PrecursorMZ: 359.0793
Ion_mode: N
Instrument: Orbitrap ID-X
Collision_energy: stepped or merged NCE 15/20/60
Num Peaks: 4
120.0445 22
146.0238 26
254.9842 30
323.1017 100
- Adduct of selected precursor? [M+Cl]-
- Which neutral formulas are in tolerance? C16H18F2N2OS (-2.8 ppm), C8H17ClF4N6O (+3.2 ppm), C18H16N2O4 (-3.4 ppm); 31 CHNOPSFCl formulas within 5 ppm
- Suggest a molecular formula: C18H16N2O4
- 2D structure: O=C1c2ccccc2C(O)N1CCN1C(=O)c2ccccc2C1O
- Name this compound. 2,2'-ethane-1,2-diylbis(3-hydroxy-2,3-dihydro-1H-isoindol-1-one)
